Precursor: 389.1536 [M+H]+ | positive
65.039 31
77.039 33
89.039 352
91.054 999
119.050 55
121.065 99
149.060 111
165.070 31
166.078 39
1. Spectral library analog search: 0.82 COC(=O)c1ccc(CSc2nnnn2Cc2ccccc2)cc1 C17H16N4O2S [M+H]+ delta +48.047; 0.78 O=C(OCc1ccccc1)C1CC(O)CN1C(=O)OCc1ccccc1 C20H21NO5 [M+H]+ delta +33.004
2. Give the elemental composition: C20H24N2O4S
3. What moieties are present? amide; methoxy; sulfonamide; benzene ring; piperazine
4. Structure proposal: COCc1cccc(C(=O)N2CCN(S(=O)(=O)Cc3ccccc3)CC2)c1
5. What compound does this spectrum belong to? 1-[3-(methoxymethyl)benzoyl]-4-phenylmethanesulfonylpiperazine
6. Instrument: Bruker timsTOF Pro 2
7. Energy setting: 60 eV
8. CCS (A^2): 193.0
